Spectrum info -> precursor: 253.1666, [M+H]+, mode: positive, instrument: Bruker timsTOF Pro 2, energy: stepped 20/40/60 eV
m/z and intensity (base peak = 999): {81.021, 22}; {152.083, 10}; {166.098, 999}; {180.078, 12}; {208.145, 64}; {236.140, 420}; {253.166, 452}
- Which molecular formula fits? C12H20N4O2
- Best-matching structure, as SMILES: C(C)(C)(CNc1nc(C)nc(OC)c1C)C(N)=O
- Assigned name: 3-[(6-methoxy-2,5-dimethylpyrimidin-4-yl)amino]-2,2-dimethylpropanamide
